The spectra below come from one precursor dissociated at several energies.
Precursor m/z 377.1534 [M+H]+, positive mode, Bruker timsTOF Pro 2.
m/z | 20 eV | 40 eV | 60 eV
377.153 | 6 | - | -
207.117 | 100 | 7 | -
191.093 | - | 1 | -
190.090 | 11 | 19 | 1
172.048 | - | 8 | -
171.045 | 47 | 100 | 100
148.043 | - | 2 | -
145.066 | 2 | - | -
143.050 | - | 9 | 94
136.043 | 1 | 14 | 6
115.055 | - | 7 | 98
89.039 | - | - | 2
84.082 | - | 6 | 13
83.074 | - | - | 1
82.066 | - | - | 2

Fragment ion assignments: 190.090 C8H16NO2S+; 171.045 C11H7O2+; 143.050 C10H7O+; 136.043 C4H10NO2S+; 115.055 C9H7+; 84.082 C5H10N+. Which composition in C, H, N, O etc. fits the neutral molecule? C19H24N2O4S. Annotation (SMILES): CCCS(=O)(=O)N1CCC(NC(=O)c2ccc3ccccc3c2O)CC1.
